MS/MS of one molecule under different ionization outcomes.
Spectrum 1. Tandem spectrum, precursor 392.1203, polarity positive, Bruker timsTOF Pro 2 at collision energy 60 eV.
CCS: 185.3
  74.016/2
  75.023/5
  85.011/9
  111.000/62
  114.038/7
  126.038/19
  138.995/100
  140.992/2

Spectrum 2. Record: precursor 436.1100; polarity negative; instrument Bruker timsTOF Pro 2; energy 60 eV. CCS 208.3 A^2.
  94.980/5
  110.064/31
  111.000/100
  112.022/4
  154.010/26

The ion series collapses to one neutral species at 391.1130 from 392.1203 as [M+H]+; 391.1118 from 436.1100 as [M+HCOO]-.
Formula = C19H22ClN3O2S
Fragments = from the [M+HCOO]- precursor, 112.022 C5H6NS-; 111.000 C6H4Cl-
Smiles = Cc1nc(CCNC(=O)C2CCN(C(=O)c3ccc(Cl)cc3)CC2)cs1
Name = 1-(4-chlorobenzoyl)-N-[2-(2-methyl-1,3-thiazol-4-yl)ethyl]piperidine-4-carboxamide
